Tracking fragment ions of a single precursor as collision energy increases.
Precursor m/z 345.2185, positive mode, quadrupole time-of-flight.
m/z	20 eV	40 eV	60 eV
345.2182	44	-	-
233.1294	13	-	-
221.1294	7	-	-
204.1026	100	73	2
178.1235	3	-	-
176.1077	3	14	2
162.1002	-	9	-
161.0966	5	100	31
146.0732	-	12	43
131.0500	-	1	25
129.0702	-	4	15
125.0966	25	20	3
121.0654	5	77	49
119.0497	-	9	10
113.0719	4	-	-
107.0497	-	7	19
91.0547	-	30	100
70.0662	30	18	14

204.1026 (C12H14NO2+) dominates at low energy and 91.0547 (C7H7+) at high energy.
Question: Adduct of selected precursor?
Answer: [M+H]+
Question: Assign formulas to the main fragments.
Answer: 233.1294 C13H17N2O2+; 204.1026 C12H14NO2+; 176.1077 C11H14NO+; 161.0966 C11H13O+; 146.0732 C10H10O+; 131.0500 C9H7O+; 129.0702 C10H9+; 125.0966 C8H13O+
Question: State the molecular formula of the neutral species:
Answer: C20H28N2O3
Question: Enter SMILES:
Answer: C=C(C)C1OCCC1CNC(=O)N1CCCC1c1ccccc1OC
